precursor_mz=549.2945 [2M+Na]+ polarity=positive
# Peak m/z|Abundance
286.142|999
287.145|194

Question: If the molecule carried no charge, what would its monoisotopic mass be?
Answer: 263.1521
Question: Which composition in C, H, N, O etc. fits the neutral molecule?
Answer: C15H21NO3
Question: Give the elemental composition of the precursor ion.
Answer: C30H42N2NaO6+
Question: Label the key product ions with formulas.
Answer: 286.142 C15H21NNaO3+
Question: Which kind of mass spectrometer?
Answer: Bruker timsTOF Pro 2
Question: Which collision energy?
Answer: 20 eV
Question: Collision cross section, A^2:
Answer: 232.4
